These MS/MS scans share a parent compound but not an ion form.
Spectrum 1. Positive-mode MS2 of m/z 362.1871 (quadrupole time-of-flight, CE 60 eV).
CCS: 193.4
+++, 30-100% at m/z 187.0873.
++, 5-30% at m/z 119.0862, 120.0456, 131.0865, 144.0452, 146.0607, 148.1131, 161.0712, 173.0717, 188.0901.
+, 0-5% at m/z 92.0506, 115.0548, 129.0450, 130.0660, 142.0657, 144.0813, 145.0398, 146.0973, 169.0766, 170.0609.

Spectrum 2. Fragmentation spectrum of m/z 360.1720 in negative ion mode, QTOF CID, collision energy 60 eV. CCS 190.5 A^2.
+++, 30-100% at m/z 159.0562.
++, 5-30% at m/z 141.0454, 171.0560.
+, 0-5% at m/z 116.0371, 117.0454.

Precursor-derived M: 361.1798 from 362.1871 as [M+H]+, 361.1793 from 360.1720 as [M-H]-.
Neutral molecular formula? C22H23N3O2
MS2 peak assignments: from the [M+H]+ precursor, 187.0873 C11H11N2O+, 173.0717 C10H9N2O+, 148.1131 C10H14N+, 144.0452 C9H6NO+, 119.0862 C9H11+
Report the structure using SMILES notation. Cc1cccc2c1CCN(C(=O)CCCc1nc3ccccc3c(=O)[nH]1)C2
